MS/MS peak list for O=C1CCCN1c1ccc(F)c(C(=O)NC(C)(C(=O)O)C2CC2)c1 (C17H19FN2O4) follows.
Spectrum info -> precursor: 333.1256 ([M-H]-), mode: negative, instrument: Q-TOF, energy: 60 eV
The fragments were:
73.007/3 C6H-; 84.045/9 C4H6NO-; 89.025/2; 116.051/4 C8H6N-; 130.042/2; 130.066/4 C9H8N-; 158.061/100 C10H8NO-
CCS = 184.6
